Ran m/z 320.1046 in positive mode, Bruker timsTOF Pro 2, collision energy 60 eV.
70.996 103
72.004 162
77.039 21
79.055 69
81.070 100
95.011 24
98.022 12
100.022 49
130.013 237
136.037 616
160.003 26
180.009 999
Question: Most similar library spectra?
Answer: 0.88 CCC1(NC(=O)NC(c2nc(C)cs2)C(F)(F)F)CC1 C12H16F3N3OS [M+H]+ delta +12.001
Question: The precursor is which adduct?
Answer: [M+H]+
Question: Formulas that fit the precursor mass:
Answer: C13H16F3N3OS (+2.2 ppm), C15H17N3O3S (-5.4 ppm), C9H23Cl2N5OS (-8.5 ppm); 61 CHNOPSFCl formulas within 10 ppm
Question: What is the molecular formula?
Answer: C13H16F3N3OS
Question: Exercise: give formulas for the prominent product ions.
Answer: 180.009 C6H5F3NS+, 100.022 C4H6NS+, 81.070 C6H9+
Question: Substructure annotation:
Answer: urea; thiazole; trifluoromethyl
Question: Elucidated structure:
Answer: Cc1csc(C(NC(=O)NC2CC3CC3C2)C(F)(F)F)n1
Question: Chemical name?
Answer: 3-{bicyclo[3.1.0]hexan-3-yl}-1-[2,2,2-trifluoro-1-(4-methyl-1,3-thiazol-2-yl)ethyl]urea
